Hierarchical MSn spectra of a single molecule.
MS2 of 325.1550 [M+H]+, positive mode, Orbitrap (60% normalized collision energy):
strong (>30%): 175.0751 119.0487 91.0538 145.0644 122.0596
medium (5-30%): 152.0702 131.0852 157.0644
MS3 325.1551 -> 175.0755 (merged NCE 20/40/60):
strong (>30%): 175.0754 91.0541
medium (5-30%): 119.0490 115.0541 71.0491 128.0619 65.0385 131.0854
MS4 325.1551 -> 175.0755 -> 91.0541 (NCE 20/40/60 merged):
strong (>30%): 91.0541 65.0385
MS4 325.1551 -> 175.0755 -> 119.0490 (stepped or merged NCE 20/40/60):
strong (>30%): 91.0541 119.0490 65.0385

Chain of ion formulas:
C19H21N2O3+ -(C8H10N2O)-> C11H11O2+ -(C4H4O2)-> C7H7+
C19H21N2O3+ -(C8H10N2O)-> C11H11O2+ -(C3H4O)-> C8H7O+
Question: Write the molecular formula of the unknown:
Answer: C19H20N2O3
Question: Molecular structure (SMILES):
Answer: O=C(Nc1cnc2c(c1)COCC2)c1cccc(C2CCOC2)c1
